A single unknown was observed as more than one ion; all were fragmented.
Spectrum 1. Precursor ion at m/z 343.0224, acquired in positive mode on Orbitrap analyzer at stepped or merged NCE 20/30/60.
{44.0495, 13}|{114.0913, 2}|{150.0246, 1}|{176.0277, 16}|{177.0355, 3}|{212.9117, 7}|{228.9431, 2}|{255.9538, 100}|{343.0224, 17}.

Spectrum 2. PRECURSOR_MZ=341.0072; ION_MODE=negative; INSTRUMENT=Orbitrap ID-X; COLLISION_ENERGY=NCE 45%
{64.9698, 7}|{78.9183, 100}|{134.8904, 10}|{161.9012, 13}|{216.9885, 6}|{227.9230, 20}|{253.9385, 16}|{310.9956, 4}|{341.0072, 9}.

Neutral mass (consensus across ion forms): 342.0151 from 343.0224 as [M+H]+; 342.0145 from 341.0072 as [M-H]-
FORMULA	C12H15BrN4OS
FRAGMENTS	from the [M+H]+ precursor, 255.9538 C8H7BrN3S+, 212.9117 C6H2BrN2S+, 176.0277 C8H6N3S+, 44.0495 C2H6N+
SMILES	Brc1cc2ncnc(NCCN3CCOCC3)c2s1
NAME	6-bromo-N-[2-(morpholin-4-yl)ethyl]thieno[3,2-d]pyrimidin-4-amine
